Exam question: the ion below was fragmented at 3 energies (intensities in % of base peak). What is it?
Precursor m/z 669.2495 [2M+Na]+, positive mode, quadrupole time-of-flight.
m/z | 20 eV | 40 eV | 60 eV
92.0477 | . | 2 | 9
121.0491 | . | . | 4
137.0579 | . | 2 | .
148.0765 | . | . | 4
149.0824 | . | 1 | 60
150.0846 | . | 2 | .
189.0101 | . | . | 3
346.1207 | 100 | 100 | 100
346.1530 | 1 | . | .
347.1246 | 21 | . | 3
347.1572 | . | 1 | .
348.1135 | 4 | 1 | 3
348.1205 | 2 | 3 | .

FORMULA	C15H21N3O3S
SMILES	CON(C)C(=O)c1cccnc1SC(C)C(=O)N1CCCC1
